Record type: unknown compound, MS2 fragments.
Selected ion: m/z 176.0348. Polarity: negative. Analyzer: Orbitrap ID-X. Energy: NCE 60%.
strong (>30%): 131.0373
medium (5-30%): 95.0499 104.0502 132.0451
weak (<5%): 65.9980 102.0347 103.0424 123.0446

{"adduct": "[M-H]-", "neutral_mass": "177.0426", "precursor_ion": "C9H6NO3-", "neutral_losses": "CO2 (carbon dioxide) to 132.0451", "formula": "C9H7NO3", "rdbe": "7", "groups": "carboxylic acid; phenol; benzene ring; indole", "smiles": "O=C(O)c1c[nH]c2cc(O)ccc12"}
